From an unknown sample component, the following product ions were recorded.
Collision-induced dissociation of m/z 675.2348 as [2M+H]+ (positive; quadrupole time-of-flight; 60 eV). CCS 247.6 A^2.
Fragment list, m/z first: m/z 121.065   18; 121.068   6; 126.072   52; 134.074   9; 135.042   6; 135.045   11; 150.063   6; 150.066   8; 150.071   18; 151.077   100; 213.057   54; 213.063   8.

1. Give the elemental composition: C17H20FNO3S
2. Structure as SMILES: c1(C)ccc(F)c(NC(C)c2ccc(S(C)(=O)=O)c(OC)c2)c1
